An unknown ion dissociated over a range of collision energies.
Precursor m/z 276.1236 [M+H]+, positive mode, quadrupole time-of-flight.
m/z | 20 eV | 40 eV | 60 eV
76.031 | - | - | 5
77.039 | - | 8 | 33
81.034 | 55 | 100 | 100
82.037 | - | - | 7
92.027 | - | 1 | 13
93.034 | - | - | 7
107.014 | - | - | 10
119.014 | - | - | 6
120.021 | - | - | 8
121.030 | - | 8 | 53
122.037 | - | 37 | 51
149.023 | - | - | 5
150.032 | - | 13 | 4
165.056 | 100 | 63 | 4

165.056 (C9H9O3+) rules the low-energy spectrum, and 81.034 (C5H5O+) rules the high-energy one.
Q: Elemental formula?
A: C15H17NO4
Q: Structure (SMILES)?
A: c1ccc(C(=O)N(C)Cc2ccco2)c(OC)c1OC
